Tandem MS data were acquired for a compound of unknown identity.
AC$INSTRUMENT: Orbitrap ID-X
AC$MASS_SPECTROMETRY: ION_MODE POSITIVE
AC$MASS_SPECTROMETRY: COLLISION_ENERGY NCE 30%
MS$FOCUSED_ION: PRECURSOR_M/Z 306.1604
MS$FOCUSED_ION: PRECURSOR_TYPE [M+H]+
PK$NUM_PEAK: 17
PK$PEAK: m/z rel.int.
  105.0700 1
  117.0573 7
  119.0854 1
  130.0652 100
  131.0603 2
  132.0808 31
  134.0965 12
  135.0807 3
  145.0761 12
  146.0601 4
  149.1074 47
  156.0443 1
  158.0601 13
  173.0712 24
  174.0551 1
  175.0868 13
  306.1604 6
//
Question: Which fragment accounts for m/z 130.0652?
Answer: C9H8N+
Question: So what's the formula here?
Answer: C19H19N3O
Question: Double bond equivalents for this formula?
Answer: 12
Question: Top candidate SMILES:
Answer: C(C(=O)NN=Cc1ccc(C)cc1C)c1c[nH]c2ccccc12
